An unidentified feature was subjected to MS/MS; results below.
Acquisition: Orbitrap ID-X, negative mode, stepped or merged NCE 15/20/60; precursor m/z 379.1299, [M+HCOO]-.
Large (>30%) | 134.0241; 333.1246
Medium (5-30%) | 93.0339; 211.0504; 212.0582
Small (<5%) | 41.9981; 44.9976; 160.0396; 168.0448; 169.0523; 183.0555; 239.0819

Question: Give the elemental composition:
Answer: C20H18N2O3
Question: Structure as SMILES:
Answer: O=C(Nc1cccc(OCCOc2ccccc2)c1)c1cccnc1
